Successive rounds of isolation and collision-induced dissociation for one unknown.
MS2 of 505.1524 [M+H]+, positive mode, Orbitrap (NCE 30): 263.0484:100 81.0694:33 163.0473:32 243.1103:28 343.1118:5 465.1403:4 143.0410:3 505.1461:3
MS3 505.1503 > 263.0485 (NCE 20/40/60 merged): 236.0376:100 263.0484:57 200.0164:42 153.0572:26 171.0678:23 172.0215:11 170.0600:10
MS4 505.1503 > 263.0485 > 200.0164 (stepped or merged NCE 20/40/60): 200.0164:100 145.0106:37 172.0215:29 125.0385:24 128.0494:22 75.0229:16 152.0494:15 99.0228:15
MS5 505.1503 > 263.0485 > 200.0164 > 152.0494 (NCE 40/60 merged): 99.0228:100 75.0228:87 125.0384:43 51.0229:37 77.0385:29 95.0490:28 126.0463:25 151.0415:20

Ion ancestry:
C24H24F3N4O3S+ -(C12H13F3N2)-> C12H11N2O3S+ -(CH5NO2)-> C11H6NOS+ -(OS)-> C11H6N+
Question: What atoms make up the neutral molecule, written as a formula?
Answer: C24H23F3N4O3S
Question: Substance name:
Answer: CCR6 inhibitor 1
Question: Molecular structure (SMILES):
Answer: NC(=O)c1cc(-c2ccc(S(=O)(=O)C3CCC(Nc4ccc(C(F)(F)F)cn4)CC3)cc2)ccn1
